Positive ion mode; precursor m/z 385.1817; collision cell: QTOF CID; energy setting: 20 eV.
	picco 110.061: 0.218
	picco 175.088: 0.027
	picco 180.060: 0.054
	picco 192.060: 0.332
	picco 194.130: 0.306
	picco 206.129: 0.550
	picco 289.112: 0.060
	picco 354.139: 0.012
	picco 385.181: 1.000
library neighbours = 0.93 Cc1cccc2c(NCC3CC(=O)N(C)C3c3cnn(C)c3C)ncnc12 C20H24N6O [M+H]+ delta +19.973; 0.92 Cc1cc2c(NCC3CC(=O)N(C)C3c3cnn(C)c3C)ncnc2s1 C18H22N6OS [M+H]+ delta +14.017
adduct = [M+H]+
formula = C19H24N6OS
smiles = Cc1nc(NCC2CC(=O)N(C)C2c2cnn(C)c2C)c2c(C)csc2n1
